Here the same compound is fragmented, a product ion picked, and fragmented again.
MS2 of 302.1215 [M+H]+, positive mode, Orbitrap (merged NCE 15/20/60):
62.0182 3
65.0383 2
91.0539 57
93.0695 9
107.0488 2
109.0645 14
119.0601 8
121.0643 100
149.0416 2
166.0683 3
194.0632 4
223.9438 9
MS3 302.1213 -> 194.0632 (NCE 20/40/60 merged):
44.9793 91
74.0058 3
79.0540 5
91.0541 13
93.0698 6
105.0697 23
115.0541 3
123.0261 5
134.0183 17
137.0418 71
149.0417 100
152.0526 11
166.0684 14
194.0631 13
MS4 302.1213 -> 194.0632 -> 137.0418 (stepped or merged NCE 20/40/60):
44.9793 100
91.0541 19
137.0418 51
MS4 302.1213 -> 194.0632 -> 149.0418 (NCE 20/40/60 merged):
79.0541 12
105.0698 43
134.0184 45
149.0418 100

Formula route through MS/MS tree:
C17H20NO2S+ -(C7H8O)-> C10H12NOS+ -(C2H3NO)-> C8H9S+
C17H20NO2S+ -(C7H8O)-> C10H12NOS+ -(CH3NO)-> C9H9S+
formula	C17H19NO2S
smiles	COc1ccccc1CNC(=O)CSc1ccc(C)cc1
